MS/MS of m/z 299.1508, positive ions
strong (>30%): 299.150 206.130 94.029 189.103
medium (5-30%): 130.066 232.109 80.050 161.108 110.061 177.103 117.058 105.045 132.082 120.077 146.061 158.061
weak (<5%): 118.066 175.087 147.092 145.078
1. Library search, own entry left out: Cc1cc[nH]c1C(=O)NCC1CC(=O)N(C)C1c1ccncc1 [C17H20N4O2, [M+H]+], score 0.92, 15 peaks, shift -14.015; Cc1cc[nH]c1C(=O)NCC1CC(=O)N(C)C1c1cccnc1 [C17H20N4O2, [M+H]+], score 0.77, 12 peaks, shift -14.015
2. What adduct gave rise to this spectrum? [M+H]+
3. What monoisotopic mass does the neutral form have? 298.1430
4. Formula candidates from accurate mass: C16H18N4O2 (+1.8 ppm), C12H26O6S (-5.0 ppm), C13H22N4O2S (-9.5 ppm); 28 CHNOPSFCl formulas within 10 ppm
5. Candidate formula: C16H18N4O2
6. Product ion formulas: 206.130 C11H16N3O+, 189.103 C11H13N2O+, 94.029 C5H4NO+
7. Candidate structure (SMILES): CN1C(=O)CC(CNC(=O)c2ccc[nH]2)C1c1ccncc1
8. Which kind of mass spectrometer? Bruker timsTOF Pro 2
9. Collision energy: stepped 20/40/60 eV
10. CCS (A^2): 177.0
